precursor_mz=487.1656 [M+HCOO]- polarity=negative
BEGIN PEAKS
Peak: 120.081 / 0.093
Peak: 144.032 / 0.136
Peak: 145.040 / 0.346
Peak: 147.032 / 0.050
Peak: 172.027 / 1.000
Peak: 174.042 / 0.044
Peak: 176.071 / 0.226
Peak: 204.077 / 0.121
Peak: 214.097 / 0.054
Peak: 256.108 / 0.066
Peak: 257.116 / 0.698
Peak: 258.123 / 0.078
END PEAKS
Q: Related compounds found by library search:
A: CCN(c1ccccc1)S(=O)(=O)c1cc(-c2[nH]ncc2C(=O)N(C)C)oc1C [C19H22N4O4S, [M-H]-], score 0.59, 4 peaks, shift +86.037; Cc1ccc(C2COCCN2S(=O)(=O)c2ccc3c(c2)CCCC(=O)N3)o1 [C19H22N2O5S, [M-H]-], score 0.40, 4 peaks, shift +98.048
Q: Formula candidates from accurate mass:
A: C22H26N4O4S (-0.2 ppm), C11H26ClF3N8O5 (+1.6 ppm), C13H25F3N10S2 (+3.8 ppm); 110 CHNOPSFCl formulas within 5 ppm
Q: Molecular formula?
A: C22H26N4O4S
Q: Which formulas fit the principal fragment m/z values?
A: 256.108 C14H14N3O2-; 120.081 C8H10N-
Q: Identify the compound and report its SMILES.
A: Cc1ccc(N(C)S(=O)(=O)c2cc(-c3[nH]ncc3C(=O)N3CCCCC3)oc2C)cc1
Q: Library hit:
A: N,2-DIMETHYL-N-(4-METHYLPHENYL)-5-[4-(PIPERIDINE-1-CARBONYL)-1H-PYRAZOL-5-YL]FURAN-3-SULFONAMIDE
Q: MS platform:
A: Orbitrap ID-X
Q: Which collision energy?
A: NCE 60%
